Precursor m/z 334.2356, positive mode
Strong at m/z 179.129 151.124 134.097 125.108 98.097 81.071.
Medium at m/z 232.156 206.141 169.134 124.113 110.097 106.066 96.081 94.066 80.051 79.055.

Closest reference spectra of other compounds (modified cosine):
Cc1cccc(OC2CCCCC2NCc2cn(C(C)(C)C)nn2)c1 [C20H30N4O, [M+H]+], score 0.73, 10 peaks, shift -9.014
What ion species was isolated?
[M+H]+
Formulas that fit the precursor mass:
C16H27N7O (+1.8 ppm), C21H29F2N (+4.6 ppm), C18H33F2NS (-5.6 ppm), C17H32FNO4 (-9.6 ppm); 15 CHNOPSFCl formulas within 10 ppm
Formula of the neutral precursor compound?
C16H27N7O
Which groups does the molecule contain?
alcohol, secondary amine
Top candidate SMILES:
CC(C)(C)n1cc(CNC2CCCCC2n2cc(CO)nn2)nn1
Instrument:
Bruker timsTOF Pro 2
Which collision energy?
40 eV
Collision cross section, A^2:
187.6
